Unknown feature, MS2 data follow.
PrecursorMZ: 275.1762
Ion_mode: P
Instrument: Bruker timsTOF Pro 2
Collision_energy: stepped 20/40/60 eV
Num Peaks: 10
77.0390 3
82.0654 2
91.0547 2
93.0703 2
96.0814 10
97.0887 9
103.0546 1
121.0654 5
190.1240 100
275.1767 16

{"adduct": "[M+H]+", "formula": "C16H22N2O2", "smiles": "O=C(NC1CC1)C1CCCN1CCOc1ccccc1"}
